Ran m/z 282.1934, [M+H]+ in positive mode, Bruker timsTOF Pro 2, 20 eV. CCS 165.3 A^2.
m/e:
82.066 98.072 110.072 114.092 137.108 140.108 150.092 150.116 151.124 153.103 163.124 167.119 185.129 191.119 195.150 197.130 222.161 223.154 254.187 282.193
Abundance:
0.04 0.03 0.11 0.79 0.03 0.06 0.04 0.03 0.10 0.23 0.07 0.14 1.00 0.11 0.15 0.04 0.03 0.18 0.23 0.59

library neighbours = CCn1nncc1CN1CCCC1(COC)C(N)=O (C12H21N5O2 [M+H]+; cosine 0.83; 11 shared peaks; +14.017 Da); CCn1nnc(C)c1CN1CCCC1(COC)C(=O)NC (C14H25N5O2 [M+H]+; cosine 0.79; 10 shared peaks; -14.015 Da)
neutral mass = 281.1852
formula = C13H23N5O2
fragments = 185.129 C9H17N2O2+; 153.103 C8H13N2O+; 114.092 C6H12NO+
groups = amide, methoxy, tertiary amine, pyrrolidine
smiles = CCn1nncc1CN1CCCC1(COC)C(=O)NC
